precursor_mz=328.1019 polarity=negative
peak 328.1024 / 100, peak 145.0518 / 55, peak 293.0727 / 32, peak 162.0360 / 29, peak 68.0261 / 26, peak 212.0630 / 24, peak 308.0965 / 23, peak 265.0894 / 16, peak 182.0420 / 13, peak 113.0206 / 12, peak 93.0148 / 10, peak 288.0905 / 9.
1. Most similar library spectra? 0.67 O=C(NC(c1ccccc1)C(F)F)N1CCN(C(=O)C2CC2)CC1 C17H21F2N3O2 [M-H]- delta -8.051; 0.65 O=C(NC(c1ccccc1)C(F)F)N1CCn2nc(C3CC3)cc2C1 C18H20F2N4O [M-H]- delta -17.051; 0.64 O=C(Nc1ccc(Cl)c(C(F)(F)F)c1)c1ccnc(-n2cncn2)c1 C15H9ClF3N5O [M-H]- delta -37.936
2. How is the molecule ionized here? [M-H]-
3. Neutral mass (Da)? 329.1088
4. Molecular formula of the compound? C16H13F2N5O
5. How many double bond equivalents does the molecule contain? 12
6. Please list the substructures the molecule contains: amide, benzene ring, pyridine, aryl fluoride
7. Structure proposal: CC(NC(=O)c1ccnc(-n2cncn2)c1)c1cc(F)ccc1F
8. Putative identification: N-[1-(2,5-difluorophenyl)ethyl]-2-(1H-1,2,4-triazol-1-yl)pyridine-4-carboxamide
9. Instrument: Bruker timsTOF Pro 2
10. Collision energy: 20/40/60 eV combined
11. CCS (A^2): 177.0
